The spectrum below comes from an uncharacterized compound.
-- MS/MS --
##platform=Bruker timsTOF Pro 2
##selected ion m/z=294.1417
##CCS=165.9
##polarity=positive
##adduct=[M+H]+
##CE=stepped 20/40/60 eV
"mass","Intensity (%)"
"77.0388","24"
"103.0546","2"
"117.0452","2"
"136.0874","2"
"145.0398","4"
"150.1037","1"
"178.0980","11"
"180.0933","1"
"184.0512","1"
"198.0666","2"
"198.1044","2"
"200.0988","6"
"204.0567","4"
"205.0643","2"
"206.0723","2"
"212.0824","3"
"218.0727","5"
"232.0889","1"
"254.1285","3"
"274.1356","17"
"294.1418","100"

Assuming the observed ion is [M+H]+, M is 294.1417 - 1.0073 = 293.1344 Da.
Exam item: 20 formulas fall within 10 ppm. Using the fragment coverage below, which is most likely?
C17H21ClFN -0.8 ppm, 49%
C10H15N9O2 -1.5 ppm, 48%
C15H17F2N3O +1.6 ppm, 83%
Checked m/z 178.0980 again - fits C9H12N3O+ under C15H17F2N3O, nothing fits under C17H21ClFN.
Most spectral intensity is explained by C15H17F2N3O; it sits at +1.6 ppm with RDBE 8.
Candidate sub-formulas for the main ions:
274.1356 C15H17FN3O+, loss of hydrogen fluoride (FH)
218.0727 C11H9FN3O+, loss of C4H9F
204.0567 C10H7FN3O+, loss of C5H11F
200.0988 C9H12F2N3+, loss of C6H6O
178.0980 C9H12N3O+, loss of C6H6F2
77.0388 C6H5+, loss of C9H13F2N3O; phenyl
Likely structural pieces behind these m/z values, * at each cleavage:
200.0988 *C(F)(F)c1nnc2n1CC(C)(C)CC2
77.0388 *c1ccccc1
Hence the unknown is CC1(C)CCc2nnc(C(F)(F)Oc3ccccc3)n2C1, corresponding to C15H17F2N3O.
